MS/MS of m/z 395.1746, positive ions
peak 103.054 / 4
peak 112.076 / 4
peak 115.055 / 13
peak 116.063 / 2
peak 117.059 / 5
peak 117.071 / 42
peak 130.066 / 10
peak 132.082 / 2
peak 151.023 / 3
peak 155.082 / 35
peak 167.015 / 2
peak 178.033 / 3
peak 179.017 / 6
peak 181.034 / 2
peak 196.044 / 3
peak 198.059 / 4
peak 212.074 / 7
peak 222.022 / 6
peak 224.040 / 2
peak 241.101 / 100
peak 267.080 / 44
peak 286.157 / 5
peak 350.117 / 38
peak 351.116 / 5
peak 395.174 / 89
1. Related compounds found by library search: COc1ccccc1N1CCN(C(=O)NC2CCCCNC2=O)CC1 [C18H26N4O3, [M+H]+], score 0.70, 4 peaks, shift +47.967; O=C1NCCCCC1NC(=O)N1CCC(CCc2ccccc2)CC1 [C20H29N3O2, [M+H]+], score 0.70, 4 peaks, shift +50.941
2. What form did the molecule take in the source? [M+H]+
3. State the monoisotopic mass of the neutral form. 394.1675
4. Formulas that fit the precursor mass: C18H26N4O4S (-0.4 ppm), C18H32ClFN2S2 (-1.6 ppm), C11H20F6N8O (+2.3 ppm), C14H25F2N6O3P (-5.2 ppm); 110 CHNOPSFCl formulas within 10 ppm
5. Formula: C18H26N4O4S
6. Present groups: lactam, sulfonamide, urea, benzene ring
7. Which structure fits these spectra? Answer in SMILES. CN(C)S(=O)(=O)c1cccc2c1CCN(C(=O)NCC1(C)CCC(=O)N1)C2
8. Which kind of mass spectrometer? Bruker timsTOF Pro 2
9. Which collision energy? stepped 20/40/60 eV
10. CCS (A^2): 181.4
